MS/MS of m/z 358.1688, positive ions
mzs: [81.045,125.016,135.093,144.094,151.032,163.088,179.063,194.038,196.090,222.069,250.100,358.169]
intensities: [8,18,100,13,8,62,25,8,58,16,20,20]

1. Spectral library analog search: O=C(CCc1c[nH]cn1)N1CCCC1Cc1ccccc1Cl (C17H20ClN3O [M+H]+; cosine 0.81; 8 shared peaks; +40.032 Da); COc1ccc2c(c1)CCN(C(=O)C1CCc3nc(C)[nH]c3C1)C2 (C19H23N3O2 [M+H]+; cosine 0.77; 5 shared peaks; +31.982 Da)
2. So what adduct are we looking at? [M+H]+
3. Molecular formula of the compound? C20H24ClN3O
4. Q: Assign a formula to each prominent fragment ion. 250.100 C14H17ClNO+, 196.090 C11H15ClN+, 179.063 C11H12Cl+, 135.093 C8H11N2+, 125.016 C7H6Cl+
5. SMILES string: CC1c2cn[nH]c2CCC1C(=O)N1CCC(c2ccc(Cl)cc2)CC1
6. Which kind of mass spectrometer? Bruker timsTOF Pro 2
7. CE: 40 eV
8. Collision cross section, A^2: 197.9
